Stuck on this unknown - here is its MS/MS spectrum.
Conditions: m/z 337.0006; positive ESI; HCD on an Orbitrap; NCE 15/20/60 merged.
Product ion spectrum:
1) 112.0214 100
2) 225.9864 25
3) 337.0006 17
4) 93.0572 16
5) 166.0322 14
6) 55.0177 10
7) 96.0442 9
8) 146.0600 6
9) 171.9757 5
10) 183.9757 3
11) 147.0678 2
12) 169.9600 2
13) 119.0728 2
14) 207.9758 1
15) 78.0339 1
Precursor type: [M+H]+. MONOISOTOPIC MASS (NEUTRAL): 335.9932. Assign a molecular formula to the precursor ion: C14H14BrN2OS+. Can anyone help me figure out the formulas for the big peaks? 225.9864 C9H9BrNO+; 166.0322 C8H8NOS+; 112.0214 C5H6NS+; 93.0572 C6H7N+; 55.0177 C3H3O+. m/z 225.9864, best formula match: C9H9BrNO+. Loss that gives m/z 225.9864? C5H5NS. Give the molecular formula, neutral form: C14H13BrN2OS. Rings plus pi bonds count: 9. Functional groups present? amide, thioether, benzene ring, pyridine, aryl bromide. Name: N-(4-bromophenyl)-3-(2-pyridinylsulfanyl)propanamide. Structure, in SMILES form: O=C(CCSc1ccccn1)Nc1ccc(Br)cc1.
